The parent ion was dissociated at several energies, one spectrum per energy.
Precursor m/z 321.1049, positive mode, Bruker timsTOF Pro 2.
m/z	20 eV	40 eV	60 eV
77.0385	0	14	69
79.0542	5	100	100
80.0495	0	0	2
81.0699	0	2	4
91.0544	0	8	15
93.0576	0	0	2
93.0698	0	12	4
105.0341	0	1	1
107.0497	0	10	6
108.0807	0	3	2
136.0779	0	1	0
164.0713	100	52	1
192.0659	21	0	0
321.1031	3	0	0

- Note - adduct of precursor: [M+H]+
- Provide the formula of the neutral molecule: C16H14F2N2O3
- Canonical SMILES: O=C(CN1C(=O)C2CC=CCC2C1=O)Nc1cc(F)ccc1F
